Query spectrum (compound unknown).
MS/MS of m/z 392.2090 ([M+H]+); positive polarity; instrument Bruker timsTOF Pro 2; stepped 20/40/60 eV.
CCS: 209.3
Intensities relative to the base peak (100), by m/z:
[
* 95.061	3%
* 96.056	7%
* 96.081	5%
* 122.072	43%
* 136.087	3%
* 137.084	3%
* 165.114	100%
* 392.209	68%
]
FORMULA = C22H25N5O2
SMILES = Cc1cccc(Oc2ccc(NC(=O)CN3CCCC(c4nnc[nH]4)C3)cc2)c1
